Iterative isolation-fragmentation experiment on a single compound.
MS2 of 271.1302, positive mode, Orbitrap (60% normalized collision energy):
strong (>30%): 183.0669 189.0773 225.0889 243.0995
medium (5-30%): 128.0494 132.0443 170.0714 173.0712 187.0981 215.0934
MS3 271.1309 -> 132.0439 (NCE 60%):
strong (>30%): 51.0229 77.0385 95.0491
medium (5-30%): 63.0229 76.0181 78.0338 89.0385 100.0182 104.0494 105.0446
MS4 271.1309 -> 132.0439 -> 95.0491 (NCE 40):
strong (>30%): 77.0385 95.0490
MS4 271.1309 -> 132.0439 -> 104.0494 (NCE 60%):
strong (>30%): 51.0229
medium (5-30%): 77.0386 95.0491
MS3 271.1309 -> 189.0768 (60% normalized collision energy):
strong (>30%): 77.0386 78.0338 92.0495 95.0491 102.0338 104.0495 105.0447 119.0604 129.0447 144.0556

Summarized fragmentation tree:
C13H15N6O+ -(C4H6N2)-> C9H9N4O+
1. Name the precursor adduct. [M+H]+
2. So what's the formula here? C13H14N6O
3. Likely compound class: Pyridines and derivatives / Pyrazolylpyridines
4. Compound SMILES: CCn1c(=O)c(-c2ccn[nH]2)cc2c(C)nc(N)nc21
5. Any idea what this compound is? voxtalisib
